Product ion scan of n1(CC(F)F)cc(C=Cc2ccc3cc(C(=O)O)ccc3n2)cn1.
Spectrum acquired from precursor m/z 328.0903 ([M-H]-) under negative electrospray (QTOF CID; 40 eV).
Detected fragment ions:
mass/charge,INTENSITY,ion
166.0666,0.05,C12H8N-
191.0595,0.05,
193.0782,0.17,
217.0773,0.14,C15H9N2-
218.0738,0.07,
219.0804,0.32,
220.0880,1.00,C14H10N3-
244.0879,0.08,C16H10N3-
CCS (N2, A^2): 184.9
